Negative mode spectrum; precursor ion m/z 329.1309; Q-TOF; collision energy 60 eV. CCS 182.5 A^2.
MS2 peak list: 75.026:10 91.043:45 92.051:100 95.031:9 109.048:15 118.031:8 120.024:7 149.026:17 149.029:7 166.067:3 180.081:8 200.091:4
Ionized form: [M-H]-. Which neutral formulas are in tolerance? C18H19FN2O3 (+0.6 ppm), C14H28Cl2O4 (+5.2 ppm), C10H18N8O5 (-5.6 ppm), C14H25ClF2O4 (-8.4 ppm); 58 CHNOPSFCl formulas within 10 ppm. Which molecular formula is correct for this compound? C18H19FN2O3. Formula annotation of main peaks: 149.026 C8H5O3-, 92.051 C6H6N-, 91.043 C6H5N-. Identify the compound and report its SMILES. C(C)CN(Cc1ccccc1F)C(=O)c1cc(C(=O)O)cnc1C. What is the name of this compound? 5-{[(2-fluorophenyl)methyl](propyl)carbamoyl}-6-methylpyridine-3-carboxylic acid.
